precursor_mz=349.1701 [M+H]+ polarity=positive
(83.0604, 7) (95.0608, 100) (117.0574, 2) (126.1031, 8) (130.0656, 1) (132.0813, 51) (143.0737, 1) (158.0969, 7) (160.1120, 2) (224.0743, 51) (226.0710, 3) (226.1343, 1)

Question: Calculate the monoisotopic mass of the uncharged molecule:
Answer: 348.1620
Question: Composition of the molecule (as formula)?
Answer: C17H24N4O2S
Question: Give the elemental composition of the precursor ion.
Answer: C17H25N4O2S+
Question: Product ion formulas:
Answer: 224.0743 C11H14NO2S+, 158.0969 C11H12N+, 132.0813 C9H10N+, 126.1031 C6H12N3+, 95.0608 C5H7N2+, 83.0604 C4H7N2+
Question: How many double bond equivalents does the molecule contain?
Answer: 8
Question: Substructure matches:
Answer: tertiary amine; aniline nitrogen; sulfonamide; benzene ring; imidazole
Question: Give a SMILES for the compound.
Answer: CC(c1cccc(N2CCCS2(=O)=O)c1)N(C)Cc1nccn1C
Question: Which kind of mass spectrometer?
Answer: Bruker timsTOF Pro 2
Question: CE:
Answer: 40 eV
Question: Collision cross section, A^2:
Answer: 174.3
